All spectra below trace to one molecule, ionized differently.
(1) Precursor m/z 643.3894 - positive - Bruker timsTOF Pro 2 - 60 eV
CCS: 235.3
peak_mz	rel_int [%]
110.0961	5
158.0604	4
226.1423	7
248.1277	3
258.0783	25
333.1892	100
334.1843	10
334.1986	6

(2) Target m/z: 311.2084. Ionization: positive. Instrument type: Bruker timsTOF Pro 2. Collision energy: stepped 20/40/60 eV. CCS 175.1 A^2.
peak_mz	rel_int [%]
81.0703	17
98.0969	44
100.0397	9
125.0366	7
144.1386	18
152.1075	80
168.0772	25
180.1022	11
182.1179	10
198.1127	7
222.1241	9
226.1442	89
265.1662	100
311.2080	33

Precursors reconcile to 310.2001 from 643.3894 as [2M+Na]+; 310.2011 from 311.2084 as [M+H]+.
Formula	C15H26N4O3
Fragments	from the [2M+Na]+ precursor, 333.1892 C15H26N4NaO3+, 110.0961 C7H12N+
Smiles	CCOCC1CCCCN1C(=O)CCc1nc(N(C)C)no1
